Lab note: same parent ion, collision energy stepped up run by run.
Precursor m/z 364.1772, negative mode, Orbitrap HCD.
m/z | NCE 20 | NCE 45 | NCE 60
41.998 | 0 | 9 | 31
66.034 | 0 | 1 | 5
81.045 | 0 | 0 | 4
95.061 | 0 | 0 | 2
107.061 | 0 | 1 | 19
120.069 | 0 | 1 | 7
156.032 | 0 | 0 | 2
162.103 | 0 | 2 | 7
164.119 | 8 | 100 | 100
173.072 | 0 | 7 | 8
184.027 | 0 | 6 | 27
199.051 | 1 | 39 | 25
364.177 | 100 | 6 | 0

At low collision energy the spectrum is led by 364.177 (C20H22N5O2-); at high energy, 164.119 (C9H14N3-) takes over.
Adduct: [M-H]-
Fragments: 199.051 C11H7N2O2-, 164.119 C9H14N3-, 107.061 C6H7N2-, 41.998 CNO-
Formula: C20H23N5O2
Smiles: O=c1ccc2ccc(NC(=O)N3CCC(c4cn[nH]c4C)CC3)cc2n1C
